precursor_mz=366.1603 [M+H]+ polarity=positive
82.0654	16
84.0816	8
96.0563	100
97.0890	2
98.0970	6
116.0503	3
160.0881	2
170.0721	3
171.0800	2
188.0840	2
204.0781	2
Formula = C16H23N5O3S
Fragments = 170.0721 C10H8N3+, 98.0970 C6H12N+, 96.0563 C4H6N3+, 84.0816 C5H10N+, 82.0654 C5H8N+
Smiles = Cn1ncnc1COc1ccc(S(=O)(=O)NCC2CCCNC2)cc1
Name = 4-[(1-methyl-1H-1,2,4-triazol-5-yl)methoxy]-N-[(piperidin-3-yl)methyl]benzene-1-sulfonamide
Instrument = Bruker timsTOF Pro 2
Collision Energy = 60 eV
Ccs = 262.5
